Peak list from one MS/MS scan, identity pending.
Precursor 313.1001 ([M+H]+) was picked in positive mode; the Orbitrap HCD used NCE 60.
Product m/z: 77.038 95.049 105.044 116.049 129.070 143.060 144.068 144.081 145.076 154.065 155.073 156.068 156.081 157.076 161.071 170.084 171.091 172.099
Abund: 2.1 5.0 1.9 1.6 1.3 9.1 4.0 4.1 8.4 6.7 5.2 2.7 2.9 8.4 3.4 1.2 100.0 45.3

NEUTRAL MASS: 312.0932
PRECURSOR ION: C17H17N2O2S+
FRAGMENTS: 172.099 C11H12N2+; 171.091 C11H11N2+; 143.060 C9H7N2+
FORMULA: C17H16N2O2S
SMILES: Nc1cccc2c1c1c(n2S(=O)(=O)c2ccccc2)CCC1
NAME: 4-(phenylsulfonyl)-1,2,3,4-tetrahydrocyclopenta[b]indol-8-amine
